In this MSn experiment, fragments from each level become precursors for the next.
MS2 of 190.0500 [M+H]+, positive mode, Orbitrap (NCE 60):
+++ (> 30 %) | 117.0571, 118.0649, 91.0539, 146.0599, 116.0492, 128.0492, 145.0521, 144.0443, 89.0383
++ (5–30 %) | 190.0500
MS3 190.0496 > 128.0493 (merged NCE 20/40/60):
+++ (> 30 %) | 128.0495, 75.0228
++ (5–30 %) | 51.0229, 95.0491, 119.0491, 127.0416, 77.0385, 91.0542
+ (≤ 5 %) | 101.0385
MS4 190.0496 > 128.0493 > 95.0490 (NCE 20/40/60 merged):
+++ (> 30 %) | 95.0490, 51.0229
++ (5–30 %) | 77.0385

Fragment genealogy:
C10H8NO3+ -(CH2O3)-> C9H6N+
Formula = C10H7NO3
Class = Quinolines and derivatives / Quinoline carboxylic acids
Smiles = O=C(O)c1ccc(O)c2ncccc12
